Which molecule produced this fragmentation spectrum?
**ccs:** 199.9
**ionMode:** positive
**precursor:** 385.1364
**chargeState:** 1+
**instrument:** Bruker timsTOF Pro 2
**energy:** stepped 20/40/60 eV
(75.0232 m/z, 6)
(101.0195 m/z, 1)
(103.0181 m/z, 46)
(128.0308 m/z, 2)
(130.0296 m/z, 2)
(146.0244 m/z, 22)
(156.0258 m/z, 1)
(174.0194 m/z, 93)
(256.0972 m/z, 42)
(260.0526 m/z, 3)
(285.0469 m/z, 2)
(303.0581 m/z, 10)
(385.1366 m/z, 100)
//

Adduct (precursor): [M+H]+
Mass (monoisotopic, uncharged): 384.1285
Molecular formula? C21H18F2N2O3
IHD? 13
2D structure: O=C(Nc1cc(F)ccc1F)c1ccc2c(c1)C(=O)N(C1CCCCC1)C2=O
What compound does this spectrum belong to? 2-cyclohexyl-N-(2,5-difluorophenyl)-1,3-dioxo-2,3-dihydro-1H-isoindole-5-carboxamide
